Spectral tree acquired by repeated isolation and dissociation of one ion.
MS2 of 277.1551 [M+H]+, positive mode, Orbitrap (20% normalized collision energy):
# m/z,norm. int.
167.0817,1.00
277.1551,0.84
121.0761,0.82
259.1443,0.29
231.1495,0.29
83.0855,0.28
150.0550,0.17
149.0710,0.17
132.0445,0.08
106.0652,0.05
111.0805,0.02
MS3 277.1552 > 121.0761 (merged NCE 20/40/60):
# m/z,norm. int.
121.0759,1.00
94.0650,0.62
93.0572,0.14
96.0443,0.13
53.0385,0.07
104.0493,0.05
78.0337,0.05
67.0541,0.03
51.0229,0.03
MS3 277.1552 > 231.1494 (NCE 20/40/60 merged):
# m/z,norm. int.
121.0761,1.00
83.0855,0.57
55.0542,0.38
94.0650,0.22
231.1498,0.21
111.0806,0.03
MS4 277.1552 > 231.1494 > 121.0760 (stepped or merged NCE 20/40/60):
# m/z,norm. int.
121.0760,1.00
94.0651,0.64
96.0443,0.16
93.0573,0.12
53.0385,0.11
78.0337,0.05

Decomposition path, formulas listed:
C15H21N2O3+ -(C8H12O3)-> C7H9N2+
C15H21N2O3+ -(CH2O2)-> C14H19N2O+ -(C7H10O)-> C7H9N2+
{"formula": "C15H20N2O3", "smiles": "O=C(NC(Cc1ccccn1)C(=O)O)C1CCCCC1"}
